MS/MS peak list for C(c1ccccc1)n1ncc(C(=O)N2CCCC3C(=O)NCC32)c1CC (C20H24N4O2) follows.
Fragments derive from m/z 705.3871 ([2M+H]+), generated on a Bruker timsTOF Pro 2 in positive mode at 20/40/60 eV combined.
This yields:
(353.196 1000) | (91.055 389) | (213.094 88) | (97.041 66) | (215.109 66) | (167.073 36) | (261.139 25) | (122.074 21)
